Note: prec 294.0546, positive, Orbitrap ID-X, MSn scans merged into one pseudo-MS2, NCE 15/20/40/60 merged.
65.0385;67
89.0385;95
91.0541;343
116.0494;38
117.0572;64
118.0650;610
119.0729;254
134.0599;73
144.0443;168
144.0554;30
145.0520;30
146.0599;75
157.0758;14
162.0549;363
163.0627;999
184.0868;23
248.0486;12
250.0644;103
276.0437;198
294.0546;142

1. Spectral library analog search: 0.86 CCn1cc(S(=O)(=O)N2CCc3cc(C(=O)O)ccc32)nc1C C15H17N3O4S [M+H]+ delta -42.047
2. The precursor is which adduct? [M+H]+
3. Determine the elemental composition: C12H11N3O4S
4. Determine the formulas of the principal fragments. 163.0627 C9H9NO2+; 162.0549 C9H8NO2+; 118.0650 C8H8N+
5. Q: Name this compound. 1-(1H-imidazole-4-sulfonyl)-2,3-dihydro-1H-indole-5-carboxylic acid
6. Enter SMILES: O=C(O)c1ccc2c(c1)CCN2S(=O)(=O)c1cnc[nH]1
